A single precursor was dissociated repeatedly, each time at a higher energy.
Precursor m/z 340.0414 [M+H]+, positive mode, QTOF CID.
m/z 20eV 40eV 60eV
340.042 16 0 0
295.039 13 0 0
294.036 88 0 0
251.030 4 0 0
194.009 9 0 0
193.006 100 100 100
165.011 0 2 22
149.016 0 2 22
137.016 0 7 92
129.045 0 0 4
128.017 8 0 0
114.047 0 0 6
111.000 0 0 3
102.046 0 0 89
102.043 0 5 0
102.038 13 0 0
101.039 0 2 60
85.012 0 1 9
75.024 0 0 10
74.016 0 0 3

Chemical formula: C15H14ClNO4S
Name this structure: 3-(5-chloro-3-methyl-1-benzofuran-2-amido)thiolane-3-carboxylic acid
Structure, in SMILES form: Cc1c(C(=O)NC2(C(=O)O)CCSC2)oc2ccc(Cl)cc12
